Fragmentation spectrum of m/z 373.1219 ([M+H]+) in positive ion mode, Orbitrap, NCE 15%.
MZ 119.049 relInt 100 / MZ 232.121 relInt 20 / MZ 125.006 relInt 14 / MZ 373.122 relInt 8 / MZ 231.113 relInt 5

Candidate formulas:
C19H20N2O4S (+0.7 ppm), C27H16O2 (-1.1 ppm), C13H26Cl2N4O2S (-2.0 ppm), C14H15F3N6O3 (-3.1 ppm), C12H22F6N2S2 (+4.7 ppm); 63 CHNOPSFCl formulas within 5 ppm
Which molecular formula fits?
C19H20N2O4S
What's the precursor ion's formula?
C19H21N2O4S+
Which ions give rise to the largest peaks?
232.121 C13H16N2O2+; 231.113 C13H15N2O2+; 125.006 C6H5OS+
Tentative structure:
COCCNc1oc(-c2ccccc2C)nc1S(=O)(=O)c1ccccc1
